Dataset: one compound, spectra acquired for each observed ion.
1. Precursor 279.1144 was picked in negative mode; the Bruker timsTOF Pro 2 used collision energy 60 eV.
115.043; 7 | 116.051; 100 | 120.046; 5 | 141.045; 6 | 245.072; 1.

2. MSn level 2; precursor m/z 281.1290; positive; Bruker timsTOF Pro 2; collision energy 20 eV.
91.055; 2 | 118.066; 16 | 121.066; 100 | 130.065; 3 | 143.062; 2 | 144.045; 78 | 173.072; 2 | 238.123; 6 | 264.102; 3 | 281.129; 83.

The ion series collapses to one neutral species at 280.1217 from 279.1144 as [M-H]-, 280.1217 from 281.1290 as [M+H]+.
Top-ranked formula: C17H16N2O2. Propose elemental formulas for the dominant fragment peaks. from the [M+H]+ precursor, 144.045 C9H6NO+, 130.065 C9H8N+, 121.066 C8H9O+, 118.066 C8H8N+. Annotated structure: COc1cccc(CNC(=O)c2c[nH]c3ccccc23)c1.
